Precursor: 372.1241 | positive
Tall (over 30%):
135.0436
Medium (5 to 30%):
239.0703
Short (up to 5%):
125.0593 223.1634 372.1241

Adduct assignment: [M+H]+
Candidate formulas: C17H23Cl2N3O2 (+0.2 ppm), C10H22ClF4N5OS (-0.4 ppm), C11H20F2N5O5P (-0.5 ppm), C14H24Cl2FN3O3 (-2.8 ppm), C23H17NO4 (+2.9 ppm); 52 CHNOPSFCl formulas within 5 ppm
Which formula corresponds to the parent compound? C23H17NO4
Any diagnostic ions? 135.0436 = methylenedioxybenzyl or methoxybenzoyl
Which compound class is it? Phenylpropanoids and polyketides / Isoflavonoids
Please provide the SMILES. COc1cccc(C(=O)Nc2oc3ccccc3c(=O)c2-c2ccccc2)c1
Library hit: 3-methoxy-N-(4-oxo-3-phenyl-4H-chromen-2-yl)benzamide
Instrument: Orbitrap ID-X
CE: NCE 30%
